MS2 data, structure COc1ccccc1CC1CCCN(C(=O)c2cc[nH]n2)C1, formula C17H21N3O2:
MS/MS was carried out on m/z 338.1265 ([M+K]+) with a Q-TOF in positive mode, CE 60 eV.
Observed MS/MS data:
intense (>30%)	91.055	92.050
moderate (5-30%)	116.061	199.140	301.076
Collision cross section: 176.6
